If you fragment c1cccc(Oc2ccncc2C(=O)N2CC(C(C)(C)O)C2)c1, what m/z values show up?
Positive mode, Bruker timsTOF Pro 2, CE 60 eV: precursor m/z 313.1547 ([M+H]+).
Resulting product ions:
77.039 28
115.055 47
121.040 28
122.024 26
127.055 25
170.060 100
171.055 26
198.055 60
Ion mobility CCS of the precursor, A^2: 180.8
